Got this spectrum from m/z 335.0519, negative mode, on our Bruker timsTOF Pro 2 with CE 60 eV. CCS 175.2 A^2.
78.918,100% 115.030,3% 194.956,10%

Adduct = [M-H]-
Formula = C14H17BrN4O
Fragments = 194.956 C7H4BrN2-, 78.918 Br-
Smiles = C1CC(NC(=O)c2n[nH]c3ccc(Br)cc23)C(C)CN1
